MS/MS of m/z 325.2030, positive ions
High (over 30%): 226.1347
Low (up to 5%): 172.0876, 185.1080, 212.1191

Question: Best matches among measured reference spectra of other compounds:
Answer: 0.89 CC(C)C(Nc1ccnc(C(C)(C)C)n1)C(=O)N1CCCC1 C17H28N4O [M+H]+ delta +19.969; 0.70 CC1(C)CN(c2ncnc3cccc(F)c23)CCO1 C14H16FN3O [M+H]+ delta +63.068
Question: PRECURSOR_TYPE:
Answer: [M+H]+
Question: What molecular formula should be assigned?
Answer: C19H24N4O
Question: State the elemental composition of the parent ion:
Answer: C19H25N4O+
Question: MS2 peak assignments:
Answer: 226.1347 C14H16N3+, 172.0876 C10H10N3+
Question: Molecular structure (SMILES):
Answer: C1CCN(C(=O)C(Nc2ccnc(-c3ccccc3)n2)C(C)C)C1
Question: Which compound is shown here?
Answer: (2S)-3-methyl-2-[(2-phenylpyrimidin-4-yl)amino]-1-(pyrrolidin-1-yl)butan-1-one
Question: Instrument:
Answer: Bruker timsTOF Pro 2
Question: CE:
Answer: 40 eV
Question: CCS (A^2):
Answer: 185.5
